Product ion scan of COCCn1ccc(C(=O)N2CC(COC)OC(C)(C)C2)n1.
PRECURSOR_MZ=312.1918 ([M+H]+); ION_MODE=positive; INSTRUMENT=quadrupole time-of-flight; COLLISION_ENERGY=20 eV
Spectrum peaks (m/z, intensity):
strong (>30%): 153.0670 240.1352 312.1925
medium (5-30%): 142.1237 197.1293 241.1267 280.1668 294.1821
weak (<5%): 84.0818 110.0976
